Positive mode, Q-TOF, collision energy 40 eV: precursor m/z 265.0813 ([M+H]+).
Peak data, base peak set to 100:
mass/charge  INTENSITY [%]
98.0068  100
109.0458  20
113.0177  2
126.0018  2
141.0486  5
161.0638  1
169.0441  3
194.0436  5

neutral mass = 264.0733
precursor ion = C13H14FN2OS+
fragments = 194.0436 C10H9FNS+, 141.0486 C6H9N2S+, 109.0458 C7H6F+
diagnostic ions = 109.0458 = fluorobenzyl
formula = C13H13FN2OS
rdbe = 8
groups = amide, benzene ring, thiazole, aryl fluoride
name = N-ethyl-2-[(4-fluorophenyl)methyl]-1,3-thiazole-5-carboxamide
smiles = CCNC(=O)c1cnc(Cc2ccc(F)cc2)s1
